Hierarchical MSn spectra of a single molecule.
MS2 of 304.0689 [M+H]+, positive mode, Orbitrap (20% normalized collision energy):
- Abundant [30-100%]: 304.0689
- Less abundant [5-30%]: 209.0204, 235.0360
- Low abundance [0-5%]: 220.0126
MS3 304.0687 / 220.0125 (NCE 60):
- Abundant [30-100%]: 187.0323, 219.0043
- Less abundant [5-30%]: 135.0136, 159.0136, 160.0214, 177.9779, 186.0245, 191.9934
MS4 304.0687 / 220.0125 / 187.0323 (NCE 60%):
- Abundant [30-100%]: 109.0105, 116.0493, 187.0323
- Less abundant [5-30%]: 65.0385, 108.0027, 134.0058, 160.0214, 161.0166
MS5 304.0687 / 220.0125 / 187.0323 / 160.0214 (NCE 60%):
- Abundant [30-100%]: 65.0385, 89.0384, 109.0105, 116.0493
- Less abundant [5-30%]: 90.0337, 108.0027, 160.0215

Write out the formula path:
C13H14N5S2+, minus C3H6N3 gives C10H8N2S2+, minus HS gives C10H7N2S+, minus CHN gives C9H6NS+
1. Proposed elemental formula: C13H13N5S2
2. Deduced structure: CSc1cccc2sc(N3CC(n4nccn4)C3)nc12
